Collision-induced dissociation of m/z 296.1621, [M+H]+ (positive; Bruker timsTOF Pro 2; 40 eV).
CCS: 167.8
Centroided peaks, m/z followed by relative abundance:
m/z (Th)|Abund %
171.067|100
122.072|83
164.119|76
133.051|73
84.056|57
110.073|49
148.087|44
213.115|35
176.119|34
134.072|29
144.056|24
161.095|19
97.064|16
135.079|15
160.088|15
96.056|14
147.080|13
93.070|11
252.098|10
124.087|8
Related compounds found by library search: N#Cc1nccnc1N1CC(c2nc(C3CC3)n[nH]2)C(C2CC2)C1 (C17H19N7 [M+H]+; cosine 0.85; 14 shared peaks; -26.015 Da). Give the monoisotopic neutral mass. 295.1545. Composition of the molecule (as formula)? C15H17N7. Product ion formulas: 171.067 C9H7N4+; 164.119 C9H14N3+; 122.072 C6H8N3+. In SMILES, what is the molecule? Cc1n[nH]c(C2CN(c3ccnc(C#N)n3)CC2C2CC2)n1.
